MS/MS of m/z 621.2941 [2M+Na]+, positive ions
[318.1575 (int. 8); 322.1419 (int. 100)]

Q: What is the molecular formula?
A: C18H21NO3
Q: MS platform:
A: Bruker timsTOF Pro 2
Q: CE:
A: 40 eV
Q: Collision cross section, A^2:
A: 253.0
